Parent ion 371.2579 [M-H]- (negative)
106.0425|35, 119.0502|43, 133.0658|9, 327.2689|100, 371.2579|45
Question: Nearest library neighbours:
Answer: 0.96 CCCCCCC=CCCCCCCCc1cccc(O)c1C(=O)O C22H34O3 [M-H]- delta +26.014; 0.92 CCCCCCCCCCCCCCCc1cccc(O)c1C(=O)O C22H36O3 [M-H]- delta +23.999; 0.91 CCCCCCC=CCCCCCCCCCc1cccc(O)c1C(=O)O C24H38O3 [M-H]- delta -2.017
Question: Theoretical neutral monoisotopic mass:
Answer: 372.2664
Question: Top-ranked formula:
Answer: C24H36O3
Question: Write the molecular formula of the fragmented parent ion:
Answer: C24H35O3-
Question: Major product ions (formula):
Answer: 327.2689 C23H35O-, 133.0658 C9H9O-, 119.0502 C8H7O-, 106.0425 C7H6O-
Question: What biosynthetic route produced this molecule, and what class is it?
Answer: Polyketides; Aromatic polyketides; Catechols with side chains
Question: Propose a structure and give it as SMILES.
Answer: O=C(O)c1c(O)cccc1CCCCCCCC=CCC=CCCCCC
Question: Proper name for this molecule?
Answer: Ginkgolic acid 17:2
Question: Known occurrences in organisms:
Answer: Spondias mombin
Question: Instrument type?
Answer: Orbitrap ID-X, MSn scans merged into one pseudo-MS2
Question: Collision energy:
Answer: NCE 20/40/45/60 merged
